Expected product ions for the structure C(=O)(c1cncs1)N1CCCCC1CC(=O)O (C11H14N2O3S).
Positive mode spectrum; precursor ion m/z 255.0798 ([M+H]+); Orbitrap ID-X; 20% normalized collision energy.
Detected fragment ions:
strong (>30%): 195.0586 255.0797
medium (5-30%): 84.0807 111.9853 237.0693
weak (<5%): 128.0706
